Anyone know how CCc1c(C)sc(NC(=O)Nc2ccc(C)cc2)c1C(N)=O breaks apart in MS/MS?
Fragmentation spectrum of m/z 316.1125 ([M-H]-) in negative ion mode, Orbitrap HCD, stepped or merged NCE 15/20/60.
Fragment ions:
strong (>30%): 183.0590 [C8H11N2OS-]
medium (5-30%): 149.0712 [C8H9N2O-] 140.0532 [C7H10NS-] 120.0322
weak (<5%): 316.1121 [C16H18N3O2S-] 41.9980 [CNO-]
